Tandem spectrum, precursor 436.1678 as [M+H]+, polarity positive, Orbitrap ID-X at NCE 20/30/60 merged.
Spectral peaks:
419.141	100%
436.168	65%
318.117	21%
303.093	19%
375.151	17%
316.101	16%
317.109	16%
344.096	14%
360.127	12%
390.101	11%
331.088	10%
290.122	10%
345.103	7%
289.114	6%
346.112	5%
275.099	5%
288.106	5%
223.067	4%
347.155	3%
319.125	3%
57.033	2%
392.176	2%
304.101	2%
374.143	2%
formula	C24H22FN3O4
smiles	CCC1(O)C(=O)OCc2c1cc1n(c2=O)Cc2c-1nc1cc(F)c(C)c3c1c2C(N)CC3
name	Exatecan
